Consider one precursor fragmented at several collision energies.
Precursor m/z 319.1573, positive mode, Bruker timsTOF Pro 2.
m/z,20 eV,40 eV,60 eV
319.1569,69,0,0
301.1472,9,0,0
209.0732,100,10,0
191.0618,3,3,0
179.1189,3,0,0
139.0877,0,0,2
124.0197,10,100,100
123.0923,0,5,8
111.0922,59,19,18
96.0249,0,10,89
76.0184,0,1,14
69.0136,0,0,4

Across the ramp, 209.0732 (C10H10FN2O2+) is the base peak at the low end and 124.0197 (C6H3FNO+) at the high end.
Adduct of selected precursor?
[M+H]+
Peak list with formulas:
209.0732 C10H10FN2O2+; 124.0197 C6H3FNO+; 111.0922 C6H11N2+; 96.0249 C5H3FN+; 76.0184 C5H2N+
MolecularFormula:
C16H19FN4O2
Translate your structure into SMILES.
Cc1nn(C)c(C)c1C1OCCC1NC(=O)c1ccncc1F
